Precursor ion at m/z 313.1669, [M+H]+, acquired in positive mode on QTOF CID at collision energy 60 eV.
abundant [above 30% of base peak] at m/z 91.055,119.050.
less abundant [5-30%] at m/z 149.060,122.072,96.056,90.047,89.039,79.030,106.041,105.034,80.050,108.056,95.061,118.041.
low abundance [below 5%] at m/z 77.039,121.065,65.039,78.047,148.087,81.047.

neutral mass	312.1586
precursor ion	C17H21N4O2+
fragments	149.060 C9H9O2+, 122.072 C6H8N3+, 119.050 C8H7O+, 96.056 C4H6N3+, 91.055 C7H7+
diagnostic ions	105.034 = benzoyl, 91.055 = benzyl/tropylium
formula	C17H20N4O2
rdbe	10
groups	ester, methoxy, tertiary amine, aniline nitrogen, benzene ring, piperazine, pyrimidine
smiles	COC(=O)c1cccc(CN2CCN(c3ncccn3)CC2)c1
